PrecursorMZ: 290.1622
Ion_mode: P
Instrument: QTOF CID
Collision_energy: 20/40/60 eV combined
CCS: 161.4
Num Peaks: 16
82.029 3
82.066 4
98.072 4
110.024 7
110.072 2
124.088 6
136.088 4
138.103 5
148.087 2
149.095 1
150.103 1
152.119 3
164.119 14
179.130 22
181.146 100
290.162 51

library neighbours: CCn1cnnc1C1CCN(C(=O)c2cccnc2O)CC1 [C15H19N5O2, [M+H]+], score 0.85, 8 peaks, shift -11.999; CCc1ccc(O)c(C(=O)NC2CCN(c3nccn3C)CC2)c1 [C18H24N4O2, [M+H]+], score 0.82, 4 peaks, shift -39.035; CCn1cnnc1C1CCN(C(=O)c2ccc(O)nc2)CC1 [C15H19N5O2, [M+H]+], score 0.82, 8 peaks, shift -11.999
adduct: [M+H]+
neutral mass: 289.1539
candidate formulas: C11H20FN5O3 (-0.3 ppm), C14H19N5O2 (+3.6 ppm), C14H27NOS2 (+5.2 ppm), C9H17F2N9 (-8.9 ppm); 14 CHNOPSFCl formulas within 10 ppm
formula: C14H19N5O2
precursor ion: C14H20N5O2+
smiles: N1(C(=O)Cc2ccon2)CCC(c2n[nH]c(CC)n2)CC1
